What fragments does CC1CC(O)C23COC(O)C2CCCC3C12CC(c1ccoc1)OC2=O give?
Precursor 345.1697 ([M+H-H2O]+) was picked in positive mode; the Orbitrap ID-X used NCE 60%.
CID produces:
LARGE (above 30% of base peak) | 105.070 67.054 79.054 93.070 91.054 81.033 95.049 131.085 119.085 117.070
